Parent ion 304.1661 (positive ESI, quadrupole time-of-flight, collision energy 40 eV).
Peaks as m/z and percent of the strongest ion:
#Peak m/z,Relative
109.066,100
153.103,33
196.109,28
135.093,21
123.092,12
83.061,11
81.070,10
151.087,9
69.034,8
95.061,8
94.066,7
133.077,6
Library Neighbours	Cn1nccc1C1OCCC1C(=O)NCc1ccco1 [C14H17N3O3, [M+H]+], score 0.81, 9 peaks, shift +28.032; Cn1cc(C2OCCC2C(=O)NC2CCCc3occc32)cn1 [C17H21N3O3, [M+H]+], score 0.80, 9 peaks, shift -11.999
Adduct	[M+H]+
Formula	C16H21N3O3
Fragments	196.109 C9H14N3O2+; 153.103 C8H13N2O+; 151.087 C8H11N2O+; 135.093 C8H11N2+; 123.092 C7H11N2+; 109.066 C7H9O+; 83.061 C4H7N2+; 81.070 C6H9+
Name	(2R,3R)-2-(1-methyl-1H-pyrazol-5-yl)-N-[1-(5-methylfuran-2-yl)ethyl]oxolane-3-carboxamide
Smiles	Cc1ccc(C(C)NC(=O)C2CCOC2c2ccnn2C)o1
